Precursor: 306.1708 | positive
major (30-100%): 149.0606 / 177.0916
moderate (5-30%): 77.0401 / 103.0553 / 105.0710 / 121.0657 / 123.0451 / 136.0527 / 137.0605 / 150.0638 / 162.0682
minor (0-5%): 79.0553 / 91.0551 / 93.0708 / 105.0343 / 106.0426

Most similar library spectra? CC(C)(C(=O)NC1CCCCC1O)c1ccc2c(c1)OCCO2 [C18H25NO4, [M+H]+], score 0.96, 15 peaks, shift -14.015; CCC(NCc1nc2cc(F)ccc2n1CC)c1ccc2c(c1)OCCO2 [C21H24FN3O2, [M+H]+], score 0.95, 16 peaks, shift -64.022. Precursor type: [M+H]+. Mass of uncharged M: 305.1627. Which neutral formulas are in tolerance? C10H23N7O2S (+0.4 ppm), C17H23NO4 (+2.7 ppm), C15H28FNS2 (-3.9 ppm); 18 CHNOPSFCl formulas within 10 ppm. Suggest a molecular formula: C17H23NO4. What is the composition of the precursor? C17H24NO4+. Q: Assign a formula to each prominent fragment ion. 177.0916 C11H13O2+; 149.0606 C9H9O2+; 137.0605 C8H9O2+. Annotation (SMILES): CC(C)(C(=O)NC1CCCOC1)c1ccc2c(c1)OCCO2. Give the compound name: 2-(2,3-dihydro-1,4-benzodioxin-6-yl)-2-methyl-N-(oxan-3-yl)propanamide. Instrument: Bruker timsTOF Pro 2. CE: 60 eV. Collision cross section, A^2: 173.2.
